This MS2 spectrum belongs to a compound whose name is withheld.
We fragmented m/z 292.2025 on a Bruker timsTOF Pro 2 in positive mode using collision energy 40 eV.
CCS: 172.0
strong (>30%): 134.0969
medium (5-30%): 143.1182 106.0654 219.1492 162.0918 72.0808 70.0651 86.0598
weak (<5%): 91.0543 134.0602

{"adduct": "[M+H]+", "precursor_ion": "C16H26N3O2+", "formula": "C16H25N3O2", "rdbe": "6", "smiles": "O=C(CN(CC)CC(=O)N(C)C)N(CC)c1ccccc1"}
